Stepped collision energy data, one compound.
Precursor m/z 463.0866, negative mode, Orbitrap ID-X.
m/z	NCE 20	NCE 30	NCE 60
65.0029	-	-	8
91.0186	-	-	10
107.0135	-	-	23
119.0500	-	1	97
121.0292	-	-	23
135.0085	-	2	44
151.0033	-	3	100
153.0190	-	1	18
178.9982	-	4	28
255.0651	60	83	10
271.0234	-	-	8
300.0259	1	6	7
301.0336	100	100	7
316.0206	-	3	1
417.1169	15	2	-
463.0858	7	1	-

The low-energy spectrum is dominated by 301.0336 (C15H9O7-), the high-energy spectrum by 151.0033 (C7H3O4-).
Q: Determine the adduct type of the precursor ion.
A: [M-H]-
Q: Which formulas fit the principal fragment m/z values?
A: 301.0336 C15H9O7-, 255.0651 C15H11O4-, 151.0033 C7H3O4-, 135.0085 C7H3O3-, 121.0292 C7H5O2-, 107.0135 C6H3O2-, 91.0186 C6H3O-
Q: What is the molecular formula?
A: C21H20O12
Q: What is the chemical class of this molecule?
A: Phenylpropanoids and polyketides > Flavonoids > Flavonoid glycosides
Q: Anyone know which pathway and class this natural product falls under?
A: Shikimates and Phenylpropanoids > Flavonoids > Flavonols
Q: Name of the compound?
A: Spiraeoside
Q: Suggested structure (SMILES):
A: O=c1c(O)c(-c2ccc(OC3OC(CO)C(O)C(O)C3O)c(O)c2)oc2cc(O)cc(O)c12
Q: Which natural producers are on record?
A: Allium cepa, Filipendula ulmaria and 5 more
